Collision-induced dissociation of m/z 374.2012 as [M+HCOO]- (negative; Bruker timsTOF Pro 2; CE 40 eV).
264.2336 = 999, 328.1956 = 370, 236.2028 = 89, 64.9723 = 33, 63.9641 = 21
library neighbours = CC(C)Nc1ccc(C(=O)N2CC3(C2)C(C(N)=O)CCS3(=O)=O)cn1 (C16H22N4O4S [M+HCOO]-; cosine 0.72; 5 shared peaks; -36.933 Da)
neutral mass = 329.2025
formula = C17H31NO3S
fragments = 328.1956 C17H30NO3S-; 264.2336 C17H30NO-; 236.2028 C15H26NO-
smiles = CCC(C)(C)C1CCC(NC(=O)C2CCS(=O)(=O)CC2)CC1
name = N-[4-(2-methylbutan-2-yl)cyclohexyl]-1,1-dioxo-1lambda6-thiane-4-carboxamide
